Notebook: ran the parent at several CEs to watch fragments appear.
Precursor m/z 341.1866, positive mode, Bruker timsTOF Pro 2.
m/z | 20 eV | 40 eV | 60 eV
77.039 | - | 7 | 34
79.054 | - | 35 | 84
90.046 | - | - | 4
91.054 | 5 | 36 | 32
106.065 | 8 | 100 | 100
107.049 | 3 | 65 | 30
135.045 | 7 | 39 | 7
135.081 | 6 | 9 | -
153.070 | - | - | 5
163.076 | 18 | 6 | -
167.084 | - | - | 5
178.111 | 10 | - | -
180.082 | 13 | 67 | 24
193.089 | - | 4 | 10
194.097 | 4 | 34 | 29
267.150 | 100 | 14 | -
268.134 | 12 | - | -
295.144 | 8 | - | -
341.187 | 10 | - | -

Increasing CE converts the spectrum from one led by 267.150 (C17H19N2O+) to one led by 106.065 (C7H8N+).
Q: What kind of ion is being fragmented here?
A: [M+H]+
Q: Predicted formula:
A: C20H24N2O3
Q: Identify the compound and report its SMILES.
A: c1cc(CC(=O)N(C)C)ccc1NC(C(=O)OCC)c1ccccc1
